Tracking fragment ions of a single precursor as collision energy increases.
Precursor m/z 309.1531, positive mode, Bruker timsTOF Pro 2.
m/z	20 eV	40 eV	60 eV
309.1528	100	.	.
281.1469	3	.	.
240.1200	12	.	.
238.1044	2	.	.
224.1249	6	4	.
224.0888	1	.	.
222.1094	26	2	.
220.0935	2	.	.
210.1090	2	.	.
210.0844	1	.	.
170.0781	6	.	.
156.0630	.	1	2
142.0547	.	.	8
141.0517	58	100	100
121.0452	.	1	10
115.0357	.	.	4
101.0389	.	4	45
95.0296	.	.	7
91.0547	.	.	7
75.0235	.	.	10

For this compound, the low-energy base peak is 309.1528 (C15H19F2N4O+) and the high-energy base peak is 141.0517 (C8H7F2+).
Q: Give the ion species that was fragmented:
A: [M+H]+
Q: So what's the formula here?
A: C15H18F2N4O
Q: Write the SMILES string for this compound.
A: Cc1ccc(F)c(CN2CCC(O)(Cn3ccnn3)C2)c1F
